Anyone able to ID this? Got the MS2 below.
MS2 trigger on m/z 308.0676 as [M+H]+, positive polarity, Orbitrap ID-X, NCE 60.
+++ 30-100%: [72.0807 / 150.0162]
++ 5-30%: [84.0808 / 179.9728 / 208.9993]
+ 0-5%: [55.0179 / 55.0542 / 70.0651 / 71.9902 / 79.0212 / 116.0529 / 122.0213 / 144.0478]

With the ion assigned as [M+H]+, the free molecule has mass 308.0676 - 1.0073 = 307.0603.
Accurate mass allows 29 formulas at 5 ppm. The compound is C11H12F3N3O2S (+0.3 ppm, 6 rings plus double bonds).
Main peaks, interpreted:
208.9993 C6H4F3N2OS+, loss of C5H9NO
179.9728 C5HF3NOS+, loss of C6H12N2O
116.0529 C5H10NS+, loss of C6H3F3N2O2
84.0808 C5H10N+, loss of C6H3F3N2O2S
72.0807 C4H10N+, loss of C7H3F3N2O2S
71.9902 C2H2NS+, loss of C9H11F3N2O2
Substructures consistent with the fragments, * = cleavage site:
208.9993 *CSc1nc(=O)cc(C(F)(F)F)[nH]1
72.0807 *N1CCCC1
Final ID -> O=C(CSc1nc(=O)cc(C(F)(F)F)[nH]1)N1CCCC1 | C11H12F3N3O2S
